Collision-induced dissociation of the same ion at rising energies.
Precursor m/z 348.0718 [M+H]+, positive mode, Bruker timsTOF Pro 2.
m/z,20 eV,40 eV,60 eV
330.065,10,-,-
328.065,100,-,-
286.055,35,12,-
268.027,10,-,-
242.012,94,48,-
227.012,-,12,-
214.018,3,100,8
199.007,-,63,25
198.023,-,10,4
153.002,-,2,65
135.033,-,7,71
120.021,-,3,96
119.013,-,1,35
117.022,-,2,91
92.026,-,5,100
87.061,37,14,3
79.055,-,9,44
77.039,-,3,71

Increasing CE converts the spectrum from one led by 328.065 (C14H15FNO5S+) to one led by 92.026 (C6H4O+).
Fragments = 330.065 C14H14F2NO4S+; 328.065 C14H15FNO5S+; 286.055 C12H13FNO4S+; 242.012 C9H8NO5S+; 120.021 C7H4O2+; 119.013 C7H3O2+; 92.026 C6H4O+; 87.061 C5H8F+
Formula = C14H15F2NO5S
Smiles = CS(=O)(=O)c1cc(NC(=O)CC2CC(F)(F)C2)cc(C(=O)O)c1
